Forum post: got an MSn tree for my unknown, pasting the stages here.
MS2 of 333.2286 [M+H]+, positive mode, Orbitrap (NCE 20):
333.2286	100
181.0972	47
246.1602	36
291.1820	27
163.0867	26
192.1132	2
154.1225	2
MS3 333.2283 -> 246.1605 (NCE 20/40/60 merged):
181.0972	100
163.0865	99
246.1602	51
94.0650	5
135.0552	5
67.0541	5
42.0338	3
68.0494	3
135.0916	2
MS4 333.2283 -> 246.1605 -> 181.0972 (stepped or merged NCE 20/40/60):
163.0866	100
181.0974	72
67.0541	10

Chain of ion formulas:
C18H29N4O2+ -(C4H9NO)-> C14H20N3O+
Q: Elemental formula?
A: C18H28N4O2
Q: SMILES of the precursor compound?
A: CC1CN(C(=O)c2nn(C)c3c2CCCC3)CC1N1CCOCC1
